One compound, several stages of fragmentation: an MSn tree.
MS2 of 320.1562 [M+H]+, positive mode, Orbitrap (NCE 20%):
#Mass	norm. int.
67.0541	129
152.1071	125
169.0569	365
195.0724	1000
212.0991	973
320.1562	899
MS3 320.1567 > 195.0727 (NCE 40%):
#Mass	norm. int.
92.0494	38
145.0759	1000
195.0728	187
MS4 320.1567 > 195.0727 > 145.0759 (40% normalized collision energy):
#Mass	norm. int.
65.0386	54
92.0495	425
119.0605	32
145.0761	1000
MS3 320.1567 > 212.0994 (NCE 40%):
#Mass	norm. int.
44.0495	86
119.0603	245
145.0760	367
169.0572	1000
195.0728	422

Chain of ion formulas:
C17H20F2N3O+ -(C7H11NO)-> C10H9F2N2+ -(CF2)-> C9H9N2+
C17H20F2N3O+ -(C7H8O)-> C10H12F2N3+
{"formula": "C17H19F2N3O", "smiles": "CC(NC(=O)CC1C=CCC1)c1nc2ccccc2n1C(F)F"}
